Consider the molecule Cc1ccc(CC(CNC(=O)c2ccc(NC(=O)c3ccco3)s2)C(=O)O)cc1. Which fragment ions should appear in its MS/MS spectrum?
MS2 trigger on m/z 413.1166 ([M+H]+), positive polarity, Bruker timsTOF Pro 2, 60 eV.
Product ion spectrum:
- +++ [> 30 %]: 95.013 [C5H3O2+]
- ++ [5–30 %]: 220.006 [C10H6NO3S+]
- + [≤ 5 %]: 126.985
